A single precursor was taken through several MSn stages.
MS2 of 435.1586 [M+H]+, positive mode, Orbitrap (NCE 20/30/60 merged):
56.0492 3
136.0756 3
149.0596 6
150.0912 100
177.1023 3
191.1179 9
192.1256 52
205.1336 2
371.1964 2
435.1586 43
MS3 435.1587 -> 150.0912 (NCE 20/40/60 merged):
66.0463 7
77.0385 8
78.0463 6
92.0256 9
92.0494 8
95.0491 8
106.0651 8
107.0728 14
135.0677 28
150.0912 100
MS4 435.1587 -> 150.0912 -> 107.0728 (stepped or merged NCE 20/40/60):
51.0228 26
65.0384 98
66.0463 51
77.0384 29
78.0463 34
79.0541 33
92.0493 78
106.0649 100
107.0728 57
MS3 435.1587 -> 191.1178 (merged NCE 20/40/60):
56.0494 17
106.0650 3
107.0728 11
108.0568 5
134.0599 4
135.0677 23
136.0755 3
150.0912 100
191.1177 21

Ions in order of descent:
C21H27N2O6S+ -(C12H15NO5S)-> C9H12NO+ -(C2H3O)-> C7H9N+
C21H27N2O6S+ -(C10H12O5S)-> C11H15N2O+
formula	C21H26N2O6S
smiles	C1CN(S(=O)(=O)CCCOc2ccc3c(c2)OCO3)CCN1c1cccc(OC)c1
